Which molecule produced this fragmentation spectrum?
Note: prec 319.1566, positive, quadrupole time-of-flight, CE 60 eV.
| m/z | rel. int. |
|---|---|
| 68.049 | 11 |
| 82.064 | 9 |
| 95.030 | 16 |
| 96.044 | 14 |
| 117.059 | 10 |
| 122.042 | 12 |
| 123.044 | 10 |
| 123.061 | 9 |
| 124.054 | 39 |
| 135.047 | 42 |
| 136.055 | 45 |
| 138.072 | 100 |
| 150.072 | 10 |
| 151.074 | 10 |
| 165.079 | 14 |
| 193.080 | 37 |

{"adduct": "[M+H]+", "formula": "C16H19FN4O2", "smiles": "O=C(NC1C2CNCC21)N1CCN(c2cccc(F)c2)C(=O)C1"}
